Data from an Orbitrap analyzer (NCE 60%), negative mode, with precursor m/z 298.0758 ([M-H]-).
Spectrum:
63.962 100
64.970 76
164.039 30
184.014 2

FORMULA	C13H17NO5S
FRAGMENTS	164.039 C5H10NO3S-, 64.970 HO2S-, 63.962 O2S-
GROUPS	carboxylic acid; sulfonamide; benzene ring; morpholine
SMILES	O=C(O)c1cccc(S(=O)(=O)N2CCOC(C)C2)c1C
